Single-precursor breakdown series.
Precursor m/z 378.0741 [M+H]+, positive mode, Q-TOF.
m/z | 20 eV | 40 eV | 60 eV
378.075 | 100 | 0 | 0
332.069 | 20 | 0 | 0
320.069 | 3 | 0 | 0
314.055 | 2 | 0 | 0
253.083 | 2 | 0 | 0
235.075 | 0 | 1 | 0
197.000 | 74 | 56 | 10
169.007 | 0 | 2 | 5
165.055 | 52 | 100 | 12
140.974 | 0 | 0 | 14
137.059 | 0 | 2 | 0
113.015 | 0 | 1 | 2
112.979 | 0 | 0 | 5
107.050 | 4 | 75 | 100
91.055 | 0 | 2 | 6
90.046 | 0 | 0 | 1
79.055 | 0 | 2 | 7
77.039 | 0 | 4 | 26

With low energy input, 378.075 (C18H17ClNO6+) is the prominent product ion; with high energy input, 107.050 (C7H7O+) is.
fragments	332.069 C17H15ClNO4+, 197.000 C9H6ClO3+, 165.055 C9H9O3+, 140.974 C6H2ClO2+, 107.050 C7H7O+, 77.039 C6H5+
formula	C18H16ClNO6
smiles	O=C(O)COc1cccc(CNC(=O)c2cc(Cl)c3c(c2)OCCO3)c1
